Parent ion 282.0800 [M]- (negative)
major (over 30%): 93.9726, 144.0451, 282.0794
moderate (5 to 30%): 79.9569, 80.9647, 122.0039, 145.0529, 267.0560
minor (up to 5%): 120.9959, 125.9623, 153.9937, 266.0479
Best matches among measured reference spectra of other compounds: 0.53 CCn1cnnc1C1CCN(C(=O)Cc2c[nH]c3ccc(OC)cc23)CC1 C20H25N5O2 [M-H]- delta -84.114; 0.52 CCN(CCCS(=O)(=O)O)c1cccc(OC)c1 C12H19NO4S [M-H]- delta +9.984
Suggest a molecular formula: C13H16NO4S+
Are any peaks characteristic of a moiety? 79.9569 = SO3 radical anion
Connectivity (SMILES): COc1ccc2c(ccc[n+]2CCCS(=O)(=O)O)c1
Instrument: Orbitrap ID-X
Energy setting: merged NCE 20/45/60
